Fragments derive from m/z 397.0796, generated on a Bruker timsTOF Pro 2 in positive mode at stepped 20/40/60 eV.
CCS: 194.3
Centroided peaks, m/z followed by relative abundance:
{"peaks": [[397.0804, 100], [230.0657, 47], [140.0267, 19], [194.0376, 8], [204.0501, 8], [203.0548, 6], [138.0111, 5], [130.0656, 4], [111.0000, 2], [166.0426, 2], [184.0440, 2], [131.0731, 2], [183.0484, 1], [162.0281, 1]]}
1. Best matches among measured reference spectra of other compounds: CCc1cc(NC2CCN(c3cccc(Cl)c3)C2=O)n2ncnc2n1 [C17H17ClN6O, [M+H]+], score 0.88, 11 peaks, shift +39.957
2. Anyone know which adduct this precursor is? [M+H]+
3. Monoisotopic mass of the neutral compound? 396.0713
4. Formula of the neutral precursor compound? C16H12ClF3N6O
5. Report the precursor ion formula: C16H13ClF3N6O+
6. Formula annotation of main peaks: 230.0657 C8H7F3N5+; 194.0376 C10H9ClNO+; 140.0267 C7H7ClN+; 130.0656 C9H8N+
7. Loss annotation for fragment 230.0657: C8H6ClNO
8. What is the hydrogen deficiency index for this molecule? 12
9. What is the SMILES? O=C1C(Nc2cc(C(F)(F)F)nc3ncnn23)CCN1c1ccc(Cl)cc1
